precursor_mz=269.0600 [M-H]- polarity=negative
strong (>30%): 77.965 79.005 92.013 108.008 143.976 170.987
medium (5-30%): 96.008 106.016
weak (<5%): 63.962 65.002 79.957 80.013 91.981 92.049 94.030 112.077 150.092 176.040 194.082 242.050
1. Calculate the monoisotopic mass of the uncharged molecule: 270.0674
2. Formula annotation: C11H14N2O4S
3. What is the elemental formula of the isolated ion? C11H13N2O4S-
4. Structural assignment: N#Cc1ccc(S(=O)(=O)NCC2(O)CCCC2)o1
5. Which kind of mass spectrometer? Bruker timsTOF Pro 2
6. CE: 40 eV
7. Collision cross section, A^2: 168.9
